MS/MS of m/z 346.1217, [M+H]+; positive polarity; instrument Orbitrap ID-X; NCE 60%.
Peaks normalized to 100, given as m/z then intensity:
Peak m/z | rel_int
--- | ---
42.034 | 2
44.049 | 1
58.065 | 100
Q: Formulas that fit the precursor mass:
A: C17H19N3O3S (-0.8 ppm), C11H22Cl2FN5O2 (+2.8 ppm), C10H19N9OS2 (-2.8 ppm), C10H16FN9O2S (+3.6 ppm); 36 CHNOPSFCl formulas within 5 ppm
Q: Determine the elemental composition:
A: C17H19N3O3S
Q: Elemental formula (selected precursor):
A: C17H20N3O3S+
Q: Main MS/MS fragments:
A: 58.065 C3H8N+
Q: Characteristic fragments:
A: 58.065 = dimethyliminium
Q: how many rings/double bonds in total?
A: 10
Q: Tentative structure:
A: Cc1ccc(S(=O)(=O)Nc2ccc3onc(CN(C)C)c3c2)cc1
